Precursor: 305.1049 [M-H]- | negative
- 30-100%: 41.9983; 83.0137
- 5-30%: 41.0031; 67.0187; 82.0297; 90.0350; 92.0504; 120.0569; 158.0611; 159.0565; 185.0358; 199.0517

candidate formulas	C10H14N10S (-0.6 ppm), C9H16ClFN8O (+0.7 ppm), C17H14N4O2 (+1.6 ppm), C13H19FO7 (+2.3 ppm); 23 CHNOPSFCl formulas within 5 ppm
formula	C17H14N4O2
smiles	c1ccccc1-c1noc(C)c1C(=O)NN=Cc1ccncc1
instrument	Orbitrap ID-X
collision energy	60% (normalized)
